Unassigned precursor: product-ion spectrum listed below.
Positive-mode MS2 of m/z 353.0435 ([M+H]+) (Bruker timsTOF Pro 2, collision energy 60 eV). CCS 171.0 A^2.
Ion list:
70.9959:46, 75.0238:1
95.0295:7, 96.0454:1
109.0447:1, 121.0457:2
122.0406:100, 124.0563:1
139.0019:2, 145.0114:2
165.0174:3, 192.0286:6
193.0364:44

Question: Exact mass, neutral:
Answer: 352.0352
Question: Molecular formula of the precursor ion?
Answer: C15H14FN2O3S2+
Question: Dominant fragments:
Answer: 192.0286 C10H7FNS+, 95.0295 C6H4F+
Question: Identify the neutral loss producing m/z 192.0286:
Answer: C5H7NO3S
Question: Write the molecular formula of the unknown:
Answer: C15H13FN2O3S2
Question: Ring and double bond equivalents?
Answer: 10
Question: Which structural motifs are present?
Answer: benzene ring, thiazole, aryl fluoride
Question: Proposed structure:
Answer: Cc1cc(CS(=O)(=O)Cc2csc(-c3ccc(F)cc3)n2)on1
